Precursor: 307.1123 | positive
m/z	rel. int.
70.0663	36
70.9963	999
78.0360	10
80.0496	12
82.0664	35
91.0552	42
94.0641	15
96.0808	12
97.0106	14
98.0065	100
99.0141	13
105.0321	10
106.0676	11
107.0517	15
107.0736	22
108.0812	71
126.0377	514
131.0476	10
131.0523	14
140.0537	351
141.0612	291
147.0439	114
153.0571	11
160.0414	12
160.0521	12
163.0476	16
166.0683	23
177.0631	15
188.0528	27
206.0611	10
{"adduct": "[M+H]+", "candidate_formulas": "C10H13F3N6O2 (-0.6 ppm), C15H18N2O3S (+4.0 ppm), C18H14F4 (+6.1 ppm), C11H22F3O2PS (+6.5 ppm), C9H18ClF3N4O2 (-6.6 ppm); 54 CHNOPSFCl formulas within 10 ppm", "formula": "C15H18N2O3S", "smiles": "CC(C)c1nc(COc2ccc(OCC(N)=O)cc2)cs1", "instrument": "Bruker timsTOF Pro 2", "collision_energy": "60 eV", "ccs": "165.8"}
